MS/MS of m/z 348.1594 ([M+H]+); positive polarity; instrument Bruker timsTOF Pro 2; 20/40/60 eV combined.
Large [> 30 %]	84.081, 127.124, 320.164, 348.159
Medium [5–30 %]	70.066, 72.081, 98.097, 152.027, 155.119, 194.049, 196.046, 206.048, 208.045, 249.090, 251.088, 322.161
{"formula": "C17H22ClN5O", "fragments": "320.164 C16H23ClN5+, 249.090 C12H14ClN4+, 194.049 C9H9ClN3+, 127.124 C7H15N2+, 84.081 C5H10N+", "smiles": "CCC1C(=O)NCCCN1Cc1nnc(-c2ccc(Cl)cc2)n1C"}
